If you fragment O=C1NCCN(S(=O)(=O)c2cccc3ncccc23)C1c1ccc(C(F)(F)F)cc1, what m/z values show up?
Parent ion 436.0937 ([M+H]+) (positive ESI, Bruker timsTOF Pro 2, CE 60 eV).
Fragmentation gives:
Major (30-100%):
129.0580
Moderate (5-30%):
128.0501 / 146.0610 / 166.0468 [C9H6F2N+] / 215.0799 [C10H10F3N2+]
Minor (0-5%):
102.0471 / 103.0552 / 127.0364 / 195.0734 [C10H9F2N2+] / 224.0761
CCS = 186.7
